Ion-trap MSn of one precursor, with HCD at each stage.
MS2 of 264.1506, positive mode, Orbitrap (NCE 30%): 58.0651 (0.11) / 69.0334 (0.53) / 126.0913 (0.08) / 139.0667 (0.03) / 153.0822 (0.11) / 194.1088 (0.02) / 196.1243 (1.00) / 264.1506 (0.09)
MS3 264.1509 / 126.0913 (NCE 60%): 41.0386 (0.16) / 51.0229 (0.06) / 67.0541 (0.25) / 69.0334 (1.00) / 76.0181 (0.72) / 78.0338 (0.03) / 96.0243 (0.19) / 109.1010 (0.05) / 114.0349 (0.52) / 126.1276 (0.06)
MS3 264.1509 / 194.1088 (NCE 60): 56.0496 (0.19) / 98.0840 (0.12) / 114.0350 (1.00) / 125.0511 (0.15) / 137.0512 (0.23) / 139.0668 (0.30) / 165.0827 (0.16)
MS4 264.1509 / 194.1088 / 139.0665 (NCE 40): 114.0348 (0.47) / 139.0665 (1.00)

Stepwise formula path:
C14H19FN3O+, minus C7H7FN2 gives C7H12NO+
C14H19FN3O+, minus C4H6O gives C10H13FN3+, minus C3H5N gives C7H8FN2+
What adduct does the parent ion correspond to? [M+H]+. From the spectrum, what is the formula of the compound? C14H18FN3O. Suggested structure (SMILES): O=C(C1CC1)N1CCCN(c2cccc(F)n2)CC1.
